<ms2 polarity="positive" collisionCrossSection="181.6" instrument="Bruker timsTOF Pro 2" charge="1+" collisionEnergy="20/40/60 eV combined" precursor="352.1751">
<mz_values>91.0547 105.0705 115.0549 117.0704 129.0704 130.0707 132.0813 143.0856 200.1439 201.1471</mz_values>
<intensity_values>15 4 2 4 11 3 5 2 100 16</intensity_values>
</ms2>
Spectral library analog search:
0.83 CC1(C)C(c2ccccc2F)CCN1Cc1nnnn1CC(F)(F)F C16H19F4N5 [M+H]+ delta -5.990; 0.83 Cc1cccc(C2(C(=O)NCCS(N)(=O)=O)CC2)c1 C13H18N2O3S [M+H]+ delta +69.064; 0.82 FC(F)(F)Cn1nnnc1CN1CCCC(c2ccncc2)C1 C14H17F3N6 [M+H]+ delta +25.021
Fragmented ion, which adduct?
[M+H]+
What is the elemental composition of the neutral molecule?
C17H20F3N5
Key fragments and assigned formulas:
200.1439 C14H18N+; 132.0813 C9H10N+; 129.0704 C10H9+; 117.0704 C9H9+; 105.0705 C8H9+; 91.0547 C7H7+
Substructures:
tertiary amine, benzene ring, pyrrolidine, trifluoromethyl
Structure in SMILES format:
FC(F)(F)Cn1nnnc1CN1CC(c2ccccc2)C2CCCC21
